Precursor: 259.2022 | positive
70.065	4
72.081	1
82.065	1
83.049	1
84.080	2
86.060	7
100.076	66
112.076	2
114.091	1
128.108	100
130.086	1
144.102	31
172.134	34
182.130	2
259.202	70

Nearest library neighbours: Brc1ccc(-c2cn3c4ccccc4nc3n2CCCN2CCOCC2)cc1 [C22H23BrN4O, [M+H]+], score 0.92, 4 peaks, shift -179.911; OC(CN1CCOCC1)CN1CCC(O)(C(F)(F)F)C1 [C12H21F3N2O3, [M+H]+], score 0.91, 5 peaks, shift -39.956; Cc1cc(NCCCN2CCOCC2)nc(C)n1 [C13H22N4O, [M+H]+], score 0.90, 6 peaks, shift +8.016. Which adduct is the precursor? [M+H]+. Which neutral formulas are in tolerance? C13H26N2O3 (+2.2 ppm), C11H23FN6 (-7.4 ppm). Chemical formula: C13H26N2O3. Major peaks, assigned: 172.134 C9H18NO2+; 128.108 C7H14NO+; 100.076 C5H10NO+. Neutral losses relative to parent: C4H9NO (morpholine) to 172.134. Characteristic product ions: 100.076 = methylene-morpholinium, 70.065 = pyrrolinium (proline/pyrrolidine immonium). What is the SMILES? C1C(OC)CN(CCCN2CCOCC2)C1CO. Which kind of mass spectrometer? Bruker timsTOF Pro 2. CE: stepped 20/40/60 eV. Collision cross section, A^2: 155.1.
